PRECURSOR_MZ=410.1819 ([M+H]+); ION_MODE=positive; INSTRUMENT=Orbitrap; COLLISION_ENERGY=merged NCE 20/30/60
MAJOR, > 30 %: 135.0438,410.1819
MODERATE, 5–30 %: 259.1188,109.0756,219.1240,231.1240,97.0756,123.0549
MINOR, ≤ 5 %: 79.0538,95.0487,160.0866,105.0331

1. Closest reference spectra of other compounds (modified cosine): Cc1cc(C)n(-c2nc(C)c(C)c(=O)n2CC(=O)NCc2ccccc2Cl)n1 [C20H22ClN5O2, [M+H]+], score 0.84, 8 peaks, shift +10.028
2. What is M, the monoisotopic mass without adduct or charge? 409.1750
3. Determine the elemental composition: C21H23N5O4
4. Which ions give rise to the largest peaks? 259.1188 C13H15N4O2+; 231.1240 C12H15N4O+; 219.1240 C11H15N4O+; 135.0438 C8H7O2+; 109.0756 C6H9N2+
5. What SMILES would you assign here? Cc1cc(C)n(-c2nc(C)c(C)c(=O)n2CC(=O)NCc2ccc3c(c2)OCO3)n1
